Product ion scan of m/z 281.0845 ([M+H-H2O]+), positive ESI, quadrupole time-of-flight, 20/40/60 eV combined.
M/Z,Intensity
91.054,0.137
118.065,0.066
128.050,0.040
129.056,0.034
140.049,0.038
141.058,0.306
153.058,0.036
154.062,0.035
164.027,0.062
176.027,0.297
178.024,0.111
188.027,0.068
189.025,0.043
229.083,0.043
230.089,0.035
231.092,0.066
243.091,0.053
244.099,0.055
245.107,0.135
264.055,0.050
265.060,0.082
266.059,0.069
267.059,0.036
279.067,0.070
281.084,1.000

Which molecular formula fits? C17H15ClN2O
Which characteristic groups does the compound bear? alcohol; aniline nitrogen; benzene ring; pyridine; aryl chloride
Structure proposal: OCc1ccccc1NCc1cc(Cl)cc2cccnc12
